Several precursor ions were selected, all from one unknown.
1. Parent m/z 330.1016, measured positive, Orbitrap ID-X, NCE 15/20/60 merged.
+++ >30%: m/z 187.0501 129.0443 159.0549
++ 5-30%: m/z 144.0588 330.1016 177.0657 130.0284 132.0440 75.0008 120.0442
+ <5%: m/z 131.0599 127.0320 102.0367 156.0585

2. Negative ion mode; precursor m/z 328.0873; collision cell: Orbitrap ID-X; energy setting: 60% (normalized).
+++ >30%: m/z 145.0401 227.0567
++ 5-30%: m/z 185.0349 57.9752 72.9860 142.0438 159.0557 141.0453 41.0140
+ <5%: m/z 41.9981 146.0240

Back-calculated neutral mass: 329.0943 from 330.1016 as [M+H]+, 329.0946 from 328.0873 as [M-H]-.
What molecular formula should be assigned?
C15H15N5O2S
Label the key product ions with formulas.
from the [M-H]- precursor, 185.0349 C10H5N2O2-, 159.0557 C9H7N2O-, 145.0401 C8H5N2O-, 142.0438 C5H8N3S-
Output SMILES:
CCCc1nnc(NC(=O)Cn2cnc3ccccc3c2=O)s1
